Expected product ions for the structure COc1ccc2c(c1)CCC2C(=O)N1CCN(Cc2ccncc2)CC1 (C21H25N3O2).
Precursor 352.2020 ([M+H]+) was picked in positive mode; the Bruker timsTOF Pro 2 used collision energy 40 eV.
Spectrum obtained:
# s 30-100%
147.0813 [C10H11O+]
# m 5-30%
178.1347 [C10H16N3+], 80.0505 [C5H6N+], 91.0548 [C7H7+]
# w 0-5%
117.0705 [C9H9+], 99.0925 [C5H11N2+]
Ion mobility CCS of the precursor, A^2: 178.1
